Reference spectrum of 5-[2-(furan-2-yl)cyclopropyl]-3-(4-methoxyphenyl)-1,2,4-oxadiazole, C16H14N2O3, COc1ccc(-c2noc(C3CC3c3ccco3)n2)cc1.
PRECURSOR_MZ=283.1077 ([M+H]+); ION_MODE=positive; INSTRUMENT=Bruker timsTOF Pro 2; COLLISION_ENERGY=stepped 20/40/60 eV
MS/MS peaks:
77.0387|63 <C6H5+>;
79.0544|57 <C6H7+>;
95.0135|11;
107.0491|49 <C7H7O+>;
134.0607|8;
135.0444|72;
167.0727|10;
172.0631|17 <C10H8N2O+>;
173.0707|12 <C10H9N2O+>;
188.0935|8 <C11H12N2O+>;
200.0583|10 <C11H8N2O2+>;
215.0818|44 <C12H11N2O2+>;
222.0789|20 <C14H10N2O+>;
255.1133|14 <C15H15N2O2+>;
265.0987|23 <C16H13N2O2+>;
283.1084|100 <C16H15N2O3+>
